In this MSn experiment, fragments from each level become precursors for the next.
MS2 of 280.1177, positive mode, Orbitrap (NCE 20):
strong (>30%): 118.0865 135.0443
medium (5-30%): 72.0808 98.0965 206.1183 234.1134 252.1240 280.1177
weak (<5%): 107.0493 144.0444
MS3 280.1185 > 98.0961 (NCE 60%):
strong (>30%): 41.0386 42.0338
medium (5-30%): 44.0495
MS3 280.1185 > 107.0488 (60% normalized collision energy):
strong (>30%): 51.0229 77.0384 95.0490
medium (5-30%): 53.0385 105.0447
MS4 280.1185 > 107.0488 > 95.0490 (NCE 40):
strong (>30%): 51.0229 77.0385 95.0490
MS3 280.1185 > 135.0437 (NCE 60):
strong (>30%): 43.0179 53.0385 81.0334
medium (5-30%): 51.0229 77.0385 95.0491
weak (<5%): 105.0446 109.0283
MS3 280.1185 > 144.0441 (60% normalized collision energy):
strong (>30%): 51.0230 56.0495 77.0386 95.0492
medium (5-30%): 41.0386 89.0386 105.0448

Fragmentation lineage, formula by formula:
C14H18NO5+ -(C8H6O5)-> C6H12N+
C14H18NO5+ -(C7H11NO4)-> C7H7O+ -(C)-> C6H7O+
C14H18NO5+ -(C6H11NO3)-> C8H7O2+
C14H18NO5+ -(C5H12O4)-> C9H6NO+
Which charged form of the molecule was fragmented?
[M+H]+
Based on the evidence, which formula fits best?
C14H17NO5
Top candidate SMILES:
CCCN(CC(=O)O)C(=O)C1COc2ccccc2O1
